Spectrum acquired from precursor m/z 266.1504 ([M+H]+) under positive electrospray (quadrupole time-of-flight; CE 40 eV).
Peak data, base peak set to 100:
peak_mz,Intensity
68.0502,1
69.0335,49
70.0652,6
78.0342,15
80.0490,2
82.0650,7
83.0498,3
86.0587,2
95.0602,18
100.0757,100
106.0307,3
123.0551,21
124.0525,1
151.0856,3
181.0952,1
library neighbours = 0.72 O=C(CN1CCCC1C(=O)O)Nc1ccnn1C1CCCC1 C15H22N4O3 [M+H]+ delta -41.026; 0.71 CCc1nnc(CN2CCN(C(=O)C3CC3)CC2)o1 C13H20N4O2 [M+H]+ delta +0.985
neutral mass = 265.1426
candidate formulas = C13H19N3O3 (+1.8 ppm), C13H19F4N (-8.4 ppm), C13H22ClF2N (+8.4 ppm); 10 CHNOPSFCl formulas within 10 ppm
formula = C13H19N3O3
precursor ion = C13H20N3O3+
fragments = 123.0551 C6H7N2O+; 100.0757 C5H10NO+; 95.0602 C5H7N2+; 83.0498 C5H7O+; 82.0650 C5H8N+; 78.0342 C5H4N+; 70.0652 C4H8N+; 69.0335 C4H5O+
smiles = CCc1noc(C2(NC(=O)C3CC3)CCOCC2)n1
